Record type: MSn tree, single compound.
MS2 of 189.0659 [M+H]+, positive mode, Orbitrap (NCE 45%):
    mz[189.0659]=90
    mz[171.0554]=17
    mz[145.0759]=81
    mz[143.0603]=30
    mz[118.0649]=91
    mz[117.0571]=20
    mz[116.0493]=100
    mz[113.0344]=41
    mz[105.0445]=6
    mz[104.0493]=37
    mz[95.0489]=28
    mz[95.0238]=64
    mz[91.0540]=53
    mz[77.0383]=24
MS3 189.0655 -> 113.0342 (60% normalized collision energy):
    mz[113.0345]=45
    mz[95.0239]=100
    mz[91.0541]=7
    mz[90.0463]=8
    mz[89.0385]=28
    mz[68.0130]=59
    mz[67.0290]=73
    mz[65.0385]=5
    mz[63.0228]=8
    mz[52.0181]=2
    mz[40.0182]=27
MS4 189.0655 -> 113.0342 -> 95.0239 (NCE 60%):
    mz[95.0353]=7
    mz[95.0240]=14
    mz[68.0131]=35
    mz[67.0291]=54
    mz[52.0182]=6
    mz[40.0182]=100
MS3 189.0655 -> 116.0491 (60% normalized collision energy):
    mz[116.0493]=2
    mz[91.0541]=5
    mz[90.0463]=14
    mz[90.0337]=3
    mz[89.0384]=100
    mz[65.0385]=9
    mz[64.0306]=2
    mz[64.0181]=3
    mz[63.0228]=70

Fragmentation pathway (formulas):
C10H9N2O2+ -(C6H4)-> C4H5N2O2+ -(H2O)-> C4H3N2O+
formula	C10H8N2O2
smiles	O=C(O)c1cncn1-c1ccccc1
name	1-phenyl-1H-imidazole-5-carboxylic acid
